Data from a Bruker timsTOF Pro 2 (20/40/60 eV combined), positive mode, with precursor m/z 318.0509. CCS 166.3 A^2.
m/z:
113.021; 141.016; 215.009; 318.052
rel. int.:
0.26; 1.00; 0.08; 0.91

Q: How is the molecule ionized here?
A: [M+H]+
Q: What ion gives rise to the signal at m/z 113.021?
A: C6H3F2+
Q: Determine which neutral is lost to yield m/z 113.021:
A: C9H7N3OS
Q: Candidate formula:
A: C15H9F2N3OS
Q: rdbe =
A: 12
Q: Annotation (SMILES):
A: O=C(Nc1nc(-c2ccccc2)ns1)c1ccc(F)cc1F
